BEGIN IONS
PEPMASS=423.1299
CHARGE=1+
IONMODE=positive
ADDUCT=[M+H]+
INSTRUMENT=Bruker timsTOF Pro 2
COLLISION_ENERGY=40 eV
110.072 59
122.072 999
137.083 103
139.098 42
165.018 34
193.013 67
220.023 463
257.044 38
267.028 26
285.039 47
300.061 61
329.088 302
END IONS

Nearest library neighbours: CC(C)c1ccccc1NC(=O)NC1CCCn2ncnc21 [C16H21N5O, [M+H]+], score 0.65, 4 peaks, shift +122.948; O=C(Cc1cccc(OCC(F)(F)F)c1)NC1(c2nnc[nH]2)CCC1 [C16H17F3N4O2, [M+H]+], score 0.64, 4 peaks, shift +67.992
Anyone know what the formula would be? C22H19FN4O2S
Annotate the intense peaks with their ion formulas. 329.088 C16H14FN4OS+, 300.061 C15H11FN3OS+, 220.023 C11H7FNOS+, 137.083 C6H9N4+, 122.072 C6H8N3+
Annotated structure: O=C(NCc1nnc2n1CCC2)c1sc2cccc(F)c2c1COc1ccccc1
